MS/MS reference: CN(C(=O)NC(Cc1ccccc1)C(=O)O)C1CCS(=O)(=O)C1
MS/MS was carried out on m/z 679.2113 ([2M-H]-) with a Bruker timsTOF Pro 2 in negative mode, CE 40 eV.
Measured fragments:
"Ion m/z","INTENSITY","Annotation"
"147.045","0.065","C9H7O2-"
"164.071","0.198","C9H10NO2-"
"190.051","1.000","C10H8NO3-"
"221.093","0.229","C11H13N2O3-"
Collision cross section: 248.5
